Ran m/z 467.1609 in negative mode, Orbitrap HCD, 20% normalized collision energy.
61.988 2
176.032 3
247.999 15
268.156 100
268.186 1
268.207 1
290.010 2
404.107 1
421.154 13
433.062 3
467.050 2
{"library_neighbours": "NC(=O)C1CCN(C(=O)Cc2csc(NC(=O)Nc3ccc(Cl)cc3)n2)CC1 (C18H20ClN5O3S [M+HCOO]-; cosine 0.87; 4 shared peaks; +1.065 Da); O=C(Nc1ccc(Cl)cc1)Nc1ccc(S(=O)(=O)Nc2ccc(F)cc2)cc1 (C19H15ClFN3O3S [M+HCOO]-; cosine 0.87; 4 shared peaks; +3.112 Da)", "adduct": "[M+HCOO]-", "formula": "C22H23ClN6O", "fragments": "421.154 C22H22ClN6O-"}
